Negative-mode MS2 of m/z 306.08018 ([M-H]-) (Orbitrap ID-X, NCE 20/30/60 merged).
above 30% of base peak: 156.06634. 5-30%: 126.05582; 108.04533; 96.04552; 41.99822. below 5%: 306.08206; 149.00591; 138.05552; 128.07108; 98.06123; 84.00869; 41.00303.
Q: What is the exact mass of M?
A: 307.0878
Q: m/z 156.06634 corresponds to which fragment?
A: C7H10NO3-
Q: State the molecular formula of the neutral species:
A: C15H17NO4S
Q: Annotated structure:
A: O=C(NCC(O)c1ccc(-c2cccs2)o1)C1CCOC1
Q: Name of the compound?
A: N-{2-hydroxy-2-[5-(thiophen-2-yl)furan-2-yl]ethyl}oxolane-3-carboxamide
